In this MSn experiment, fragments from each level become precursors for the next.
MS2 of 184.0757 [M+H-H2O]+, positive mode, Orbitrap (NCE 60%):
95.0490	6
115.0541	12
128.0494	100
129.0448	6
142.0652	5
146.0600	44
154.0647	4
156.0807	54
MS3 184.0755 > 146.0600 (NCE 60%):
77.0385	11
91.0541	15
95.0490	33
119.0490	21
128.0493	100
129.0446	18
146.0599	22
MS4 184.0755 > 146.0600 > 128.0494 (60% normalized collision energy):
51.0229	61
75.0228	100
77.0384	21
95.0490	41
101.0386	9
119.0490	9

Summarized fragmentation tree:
C12H10NO+ -(C3H2)-> C9H8NO+ -(H2O)-> C9H6N+
{"formula": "C12H11NO2", "smiles": "O=C(O)CCc1ccc2ccccc2n1", "name": "2-quinolinepropanoic acid"}
